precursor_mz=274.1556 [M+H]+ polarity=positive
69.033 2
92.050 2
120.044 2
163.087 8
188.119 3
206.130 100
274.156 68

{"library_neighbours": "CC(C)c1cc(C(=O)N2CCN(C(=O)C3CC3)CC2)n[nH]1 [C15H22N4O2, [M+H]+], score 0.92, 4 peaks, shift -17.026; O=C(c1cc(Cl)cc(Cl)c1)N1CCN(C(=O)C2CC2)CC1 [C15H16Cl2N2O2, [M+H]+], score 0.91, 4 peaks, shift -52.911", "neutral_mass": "273.1477", "formula": "C15H19N3O2", "fragments": "206.130 C11H16N3O+, 163.087 C9H11N2O+", "smiles": "C1(C(=O)N2CCN(C(=O)c3cccc(C)n3)CC2)CC1", "instrument": "Bruker timsTOF Pro 2", "collision_energy": "20 eV", "ccs": "156.2"}
